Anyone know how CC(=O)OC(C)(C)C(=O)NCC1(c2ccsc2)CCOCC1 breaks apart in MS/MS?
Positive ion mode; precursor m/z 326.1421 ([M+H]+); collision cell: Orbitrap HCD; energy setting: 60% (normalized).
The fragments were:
43.018 (15, C2H3O+), 58.065 (93, C3H8N+), 69.033 (47, C4H5O+), 83.049 (100, C5H7O+), 86.060 (22, C4H8NO+), 97.010 (56, C5H5S+), 97.064 (14, C6H9O+), 125.042 (89, C7H9S+), 135.026 (45, C8H7S+), 137.042 (28, C8H9S+), 163.058 (20, C10H11S+), 238.126 (9, C13H20NOS+)
